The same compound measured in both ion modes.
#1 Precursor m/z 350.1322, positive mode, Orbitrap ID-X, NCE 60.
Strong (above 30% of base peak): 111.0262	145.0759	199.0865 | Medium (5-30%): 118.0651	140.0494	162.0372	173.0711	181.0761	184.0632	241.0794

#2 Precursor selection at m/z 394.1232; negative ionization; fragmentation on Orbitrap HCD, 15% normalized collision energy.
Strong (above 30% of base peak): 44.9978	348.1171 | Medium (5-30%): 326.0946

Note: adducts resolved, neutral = 349.1249 from 350.1322 as [M+H]+, 349.1250 from 394.1232 as [M+HCOO]-.
{"formula": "C20H19N3OS", "fragments": "from the [M+HCOO]- precursor, 348.1171 C20H18N3OS-", "smiles": "Cn1ccc2cc(NC(=O)CC(c3ccsc3)n3cccc3)ccc21", "name": "N-(1-methyl-1H-indol-5-yl)-3-(1H-pyrrol-1-yl)-3-(thiophen-3-yl)propanamide"}
